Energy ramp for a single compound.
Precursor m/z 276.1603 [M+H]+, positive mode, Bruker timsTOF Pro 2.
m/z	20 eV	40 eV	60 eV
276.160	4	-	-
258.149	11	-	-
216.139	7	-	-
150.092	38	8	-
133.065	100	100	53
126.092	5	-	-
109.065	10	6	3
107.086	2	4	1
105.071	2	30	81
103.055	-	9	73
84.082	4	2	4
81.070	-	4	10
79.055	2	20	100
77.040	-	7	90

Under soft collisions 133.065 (C9H9O+) leads; under hard collisions 79.055 (C6H7+) leads.
1. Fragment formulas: 258.149 C16H20NO2+, 150.092 C9H12NO+, 133.065 C9H9O+, 105.071 C8H9+, 103.055 C8H7+, 79.055 C6H7+, 77.040 C6H5+
2. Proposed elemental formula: C16H21NO3
3. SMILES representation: c1cc(C(=O)NC2(CC(=O)O)CCCC2)ccc1CC
